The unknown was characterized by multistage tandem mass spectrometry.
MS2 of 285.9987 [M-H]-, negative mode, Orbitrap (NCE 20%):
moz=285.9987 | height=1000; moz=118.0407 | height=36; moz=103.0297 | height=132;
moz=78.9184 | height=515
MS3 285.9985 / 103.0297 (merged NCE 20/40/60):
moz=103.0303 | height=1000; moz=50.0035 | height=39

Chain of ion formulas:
C13H9BrN3-, minus C7H6BrN gives C6H3N2-
Question: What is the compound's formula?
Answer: C13H10BrN3
Question: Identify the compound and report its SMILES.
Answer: N#Cc1ccc(NCc2cccc(Br)c2)cn1
